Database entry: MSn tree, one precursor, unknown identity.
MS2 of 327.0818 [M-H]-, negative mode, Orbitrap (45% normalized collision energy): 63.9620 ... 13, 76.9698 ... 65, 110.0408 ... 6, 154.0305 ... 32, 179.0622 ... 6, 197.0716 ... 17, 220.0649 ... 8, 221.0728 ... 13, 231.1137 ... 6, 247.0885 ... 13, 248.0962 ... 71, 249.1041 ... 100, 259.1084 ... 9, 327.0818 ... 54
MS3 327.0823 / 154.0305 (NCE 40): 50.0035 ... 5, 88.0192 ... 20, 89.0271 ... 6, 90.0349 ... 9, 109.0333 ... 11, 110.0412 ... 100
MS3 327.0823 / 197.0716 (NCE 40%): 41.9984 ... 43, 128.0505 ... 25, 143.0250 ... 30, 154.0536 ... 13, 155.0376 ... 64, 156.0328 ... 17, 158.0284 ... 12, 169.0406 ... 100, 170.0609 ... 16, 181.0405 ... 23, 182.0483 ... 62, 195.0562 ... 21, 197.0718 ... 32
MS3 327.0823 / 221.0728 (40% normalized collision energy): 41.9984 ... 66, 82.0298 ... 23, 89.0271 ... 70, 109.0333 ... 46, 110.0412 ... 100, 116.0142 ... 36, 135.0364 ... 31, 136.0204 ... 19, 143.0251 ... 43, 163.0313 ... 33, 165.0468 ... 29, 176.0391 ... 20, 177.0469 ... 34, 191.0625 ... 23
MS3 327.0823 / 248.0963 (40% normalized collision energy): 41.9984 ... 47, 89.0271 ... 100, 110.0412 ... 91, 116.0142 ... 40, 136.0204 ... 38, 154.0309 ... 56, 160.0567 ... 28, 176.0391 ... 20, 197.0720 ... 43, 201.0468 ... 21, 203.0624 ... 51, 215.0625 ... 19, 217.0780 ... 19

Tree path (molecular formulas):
C14H16FN2O4S-, minus C2H7FO3S gives C12H9N2O-
C14H16FN2O4S-, minus C3H6O2S gives C11H10FN2O2-
C14H16FN2O4S-, minus CH3O2S gives C13H13FN2O2-
1. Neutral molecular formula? C14H17FN2O4S
2. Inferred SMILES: CS(=O)(=O)Nc1cc(C(=O)N2CCOCC23CC3)ccc1F
3. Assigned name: N-(2-fluoro-5-{7-oxa-4-azaspiro[2.5]octane-4-carbonyl}phenyl)methanesulfonamide
